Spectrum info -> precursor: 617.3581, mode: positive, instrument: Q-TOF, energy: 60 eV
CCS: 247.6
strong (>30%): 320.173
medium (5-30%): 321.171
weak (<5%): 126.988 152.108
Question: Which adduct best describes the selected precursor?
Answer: [2M+Na]+
Question: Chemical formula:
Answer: C18H23N3O
Question: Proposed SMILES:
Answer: CCn1cc(C(=O)N(C)C2CCCC2c2ccccc2)cn1
Question: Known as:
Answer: 1-ethyl-N-methyl-N-(2-phenylcyclopentyl)-1H-pyrazole-4-carboxamide
